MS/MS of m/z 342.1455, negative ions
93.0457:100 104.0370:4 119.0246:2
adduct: [M-H]-
candidate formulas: C18H21N3O4 (-1.3 ppm), C11H18F5N7 (-4.7 ppm), C11H26N3O7P (+5.7 ppm), C16H26NO5P (-6.1 ppm), C11H21ClF3N7 (+8.4 ppm); 52 CHNOPSFCl formulas within 10 ppm
formula: C18H21N3O4
precursor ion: C18H20N3O4-
fragments: 93.0457 C5H5N2-
groups: amide, methoxy, benzene ring, pyridine
smiles: COc1cc(C(=O)NCCC(=O)Nc2ccccn2)cc(OC)c1C
instrument: Bruker timsTOF Pro 2
collision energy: 60 eV
ccs: 195.5
